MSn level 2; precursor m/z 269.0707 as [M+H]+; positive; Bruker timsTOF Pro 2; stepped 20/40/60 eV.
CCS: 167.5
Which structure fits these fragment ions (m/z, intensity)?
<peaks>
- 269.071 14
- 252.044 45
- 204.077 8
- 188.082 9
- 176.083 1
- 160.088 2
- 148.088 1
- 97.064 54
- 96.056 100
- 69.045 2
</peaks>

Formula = C10H12N4O3S
Smiles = Cn1ncnc1COc1ccc(S(N)(=O)=O)cc1
Name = 4-[(1-methyl-1H-1,2,4-triazol-5-yl)methoxy]benzene-1-sulfonamide
